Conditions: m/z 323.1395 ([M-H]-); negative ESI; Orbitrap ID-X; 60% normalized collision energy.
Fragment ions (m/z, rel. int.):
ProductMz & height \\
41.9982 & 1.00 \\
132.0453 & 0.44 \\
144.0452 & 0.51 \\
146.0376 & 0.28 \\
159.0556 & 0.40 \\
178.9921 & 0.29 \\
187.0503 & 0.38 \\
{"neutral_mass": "324.1474", "formula": "C19H20N2O3", "precursor_ion": "C19H19N2O3-", "fragments": "187.0503 C10H7N2O2-, 159.0556 C9H7N2O-, 144.0452 C9H6NO-, 132.0453 C8H6NO-, 41.9982 CNO-", "diagnostic_ions": "41.9982 = cyanate", "smiles": "c1c(CC(=O)Nc2cccc3c2CCNC3=O)ccc(C)c1OC"}
